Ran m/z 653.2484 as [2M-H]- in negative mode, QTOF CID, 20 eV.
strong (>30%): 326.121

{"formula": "C16H19F2NO4", "fragments": "326.121 C16H18F2NO4-"}
